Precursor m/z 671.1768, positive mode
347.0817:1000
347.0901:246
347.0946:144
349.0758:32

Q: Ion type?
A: [2M+Na]+
Q: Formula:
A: C18H16N2O2S
Q: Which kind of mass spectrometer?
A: Bruker timsTOF Pro 2
Q: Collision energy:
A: 40 eV
Q: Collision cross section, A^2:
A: 265.0
